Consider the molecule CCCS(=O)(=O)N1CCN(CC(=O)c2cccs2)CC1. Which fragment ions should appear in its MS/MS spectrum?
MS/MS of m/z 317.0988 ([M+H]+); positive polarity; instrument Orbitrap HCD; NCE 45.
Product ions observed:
56.0492, 0.034
70.0647, 0.039
97.0103, 0.040
97.0756, 0.057
99.0912, 1.000
205.1005, 0.162
